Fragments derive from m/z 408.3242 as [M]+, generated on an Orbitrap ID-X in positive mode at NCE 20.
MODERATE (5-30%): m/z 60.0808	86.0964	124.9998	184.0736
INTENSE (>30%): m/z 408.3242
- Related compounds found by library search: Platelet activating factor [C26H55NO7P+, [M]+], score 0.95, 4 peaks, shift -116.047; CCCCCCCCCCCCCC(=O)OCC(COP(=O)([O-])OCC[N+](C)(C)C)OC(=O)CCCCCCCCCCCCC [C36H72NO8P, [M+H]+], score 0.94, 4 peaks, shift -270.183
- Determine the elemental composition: C21H47NO4P+
- Which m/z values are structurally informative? 184.0736 = phosphocholine head group; 60.0808 = protonated trimethylamine
- Compound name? Miltefosine
- Please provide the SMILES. CCCCCCCCCCCCCCCCOP(=O)(O)OCC[N+](C)(C)C
